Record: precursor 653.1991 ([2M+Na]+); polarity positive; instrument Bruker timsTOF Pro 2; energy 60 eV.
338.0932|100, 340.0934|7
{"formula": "C16H17N3O2S", "fragments": "338.0932 C16H17N3NaO2S+"}
